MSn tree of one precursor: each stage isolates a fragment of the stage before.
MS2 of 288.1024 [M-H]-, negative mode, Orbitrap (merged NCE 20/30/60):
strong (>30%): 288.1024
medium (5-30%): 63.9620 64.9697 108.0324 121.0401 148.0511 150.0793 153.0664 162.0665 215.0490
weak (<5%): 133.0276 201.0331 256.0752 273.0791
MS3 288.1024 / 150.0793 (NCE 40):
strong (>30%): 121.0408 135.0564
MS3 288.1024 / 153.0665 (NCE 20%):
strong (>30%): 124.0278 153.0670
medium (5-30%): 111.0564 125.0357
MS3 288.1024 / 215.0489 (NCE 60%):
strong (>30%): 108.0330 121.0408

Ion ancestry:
C11H18N3O4S-, minus C3H8NO3S gives C8H10N2O-
C11H18N3O4S-, minus C3H7NO gives C8H11N2O3S-
1. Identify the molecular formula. C11H19N3O4S
2. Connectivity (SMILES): CCNS(=O)(=O)c1cc(OC)ncc1NCCOC
